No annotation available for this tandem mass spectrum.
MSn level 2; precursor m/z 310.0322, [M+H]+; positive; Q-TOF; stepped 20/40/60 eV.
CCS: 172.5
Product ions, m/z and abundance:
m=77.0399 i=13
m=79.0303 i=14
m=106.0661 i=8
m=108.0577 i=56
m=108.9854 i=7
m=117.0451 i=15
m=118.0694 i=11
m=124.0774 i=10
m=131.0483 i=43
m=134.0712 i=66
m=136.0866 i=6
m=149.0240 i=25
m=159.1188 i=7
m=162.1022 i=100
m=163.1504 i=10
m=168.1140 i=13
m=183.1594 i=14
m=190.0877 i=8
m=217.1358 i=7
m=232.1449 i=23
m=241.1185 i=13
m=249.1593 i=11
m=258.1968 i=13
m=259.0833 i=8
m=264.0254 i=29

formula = C11H13ClFNO4S
smiles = CCCN(CC(=O)O)S(=O)(=O)c1ccc(F)c(Cl)c1
